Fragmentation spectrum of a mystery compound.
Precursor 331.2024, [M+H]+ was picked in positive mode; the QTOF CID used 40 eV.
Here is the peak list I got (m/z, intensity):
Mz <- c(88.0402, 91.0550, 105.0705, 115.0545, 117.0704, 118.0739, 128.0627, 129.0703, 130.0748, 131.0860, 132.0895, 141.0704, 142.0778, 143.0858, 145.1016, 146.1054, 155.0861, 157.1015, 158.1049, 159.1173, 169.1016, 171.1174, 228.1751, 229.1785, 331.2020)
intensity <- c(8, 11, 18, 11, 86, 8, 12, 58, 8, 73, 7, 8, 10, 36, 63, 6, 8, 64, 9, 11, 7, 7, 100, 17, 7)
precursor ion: C19H27N2O3+
formula: C19H26N2O3
rdbe: 8
groups: carboxylic acid; amide; tertiary amine; benzene ring; piperidine
smiles: O=C(O)CNC(=O)CN1CCCC2(CCCCc3ccccc32)C1
name: 2-(2-{6,7,8,9-tetrahydrospiro[benzo[7]annulene-5,3'-piperidin]-1'-yl}acetamido)acetic acid
